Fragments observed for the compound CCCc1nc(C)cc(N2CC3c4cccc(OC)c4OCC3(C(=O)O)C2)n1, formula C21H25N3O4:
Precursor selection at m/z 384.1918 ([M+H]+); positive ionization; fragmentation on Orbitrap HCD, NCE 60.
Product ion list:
354.145	7	C19H20N3O4+
248.139	57	C13H18N3O2+
202.134	16	C12H16N3+
190.134	7	C11H16N3+
174.103	8	C10H12N3+
164.118	32	C9H14N3+
162.103	9	C9H12N3+
152.118	42	C8H14N3+
148.052	48	C9H8O2+
136.087	15	C7H10N3+
123.079	100	C6H9N3+
83.060	7
